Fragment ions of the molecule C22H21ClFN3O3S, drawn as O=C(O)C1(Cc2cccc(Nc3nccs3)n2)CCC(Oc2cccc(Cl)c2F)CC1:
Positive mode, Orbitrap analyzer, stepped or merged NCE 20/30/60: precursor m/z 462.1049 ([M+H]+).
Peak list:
>30%: 191.0510	270.1059 [C15H16N3S+]
5-30%: 119.0602 [C7H7N2+]	190.0433 [C9H8N3S+]	192.0589 [C9H10N3S+]	242.0746 [C13H12N3S+]	256.0902 [C14H14N3S+]	268.0901 [C15H14N3S+]	416.0991 [C21H20ClFN3OS+]	444.0943 [C22H20ClFN3O2S+]	462.1049 [C22H22ClFN3O3S+]
<5%: 170.0965 [C12H12N+]	204.0589 [C10H10N3S+]	228.0591 [C12H10N3S+]	230.0747 [C12H12N3S+]	298.1008 [C16H16N3OS+]
